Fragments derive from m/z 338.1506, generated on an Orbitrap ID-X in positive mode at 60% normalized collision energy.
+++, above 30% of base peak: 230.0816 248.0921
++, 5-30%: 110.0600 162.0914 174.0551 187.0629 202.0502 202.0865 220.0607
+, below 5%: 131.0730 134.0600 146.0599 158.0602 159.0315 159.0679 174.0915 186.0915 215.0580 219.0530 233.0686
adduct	[M+H]+
neutral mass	337.1426
formula	C19H19N3O3
groups	amide; methoxy; benzene ring; pyridine
smiles	CCn1cc(C(=O)NCc2ccccn2)c(=O)c2cc(OC)ccc21
